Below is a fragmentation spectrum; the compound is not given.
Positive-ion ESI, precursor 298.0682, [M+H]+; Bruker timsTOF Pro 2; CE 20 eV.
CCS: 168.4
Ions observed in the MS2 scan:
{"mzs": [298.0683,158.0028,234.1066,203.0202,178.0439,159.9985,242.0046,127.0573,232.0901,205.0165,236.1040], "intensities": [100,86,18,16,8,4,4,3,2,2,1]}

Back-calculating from [M+H]+, 298.0682 - 1.0073 yields a neutral mass of 297.0609 Da.
At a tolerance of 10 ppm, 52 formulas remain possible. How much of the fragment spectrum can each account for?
C6H14F3N3O5S +1.0 ppm, 97%
C12H15N3O2S2 +1.2 ppm, 99%
C10H20NO3PS2 -4.4 ppm, 97%
C11H20ClNO2S2 -5.0 ppm, 95%
Tie-break: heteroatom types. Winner C12H15N3O2S2 (+1.2 ppm, RDBE 7); runner-up C6H14F3N3O5S needs more element kinds.
My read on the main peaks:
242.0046 C8H8N3O2S2+, loss of butene (C4H8)
203.0202 C8H11O2S2+, loss of C4H5N3
158.0028 C4H4N3O2S+, loss of C8H12S
These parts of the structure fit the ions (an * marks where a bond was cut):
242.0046 *c1ccc(S(=O)(=O)Nc2ncccn2)s1
203.0202 *S(=O)(=O)c1ccc(C(C)(C)C)s1
158.0028 *S(=O)(=O)Nc1ncccn1
The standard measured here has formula C12H15N3O2S2 and structure CC(C)(C)c1ccc(S(=O)(=O)Nc2ncccn2)s1.
